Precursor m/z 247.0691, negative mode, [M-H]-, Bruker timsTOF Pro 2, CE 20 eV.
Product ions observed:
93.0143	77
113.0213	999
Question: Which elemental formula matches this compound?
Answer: C13H10F2N2O
Question: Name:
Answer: 2,6-difluoro-N-(3-methylpyridin-4-yl)benzamide
Question: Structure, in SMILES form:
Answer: c1(F)cccc(F)c1C(=O)Nc1ccncc1C
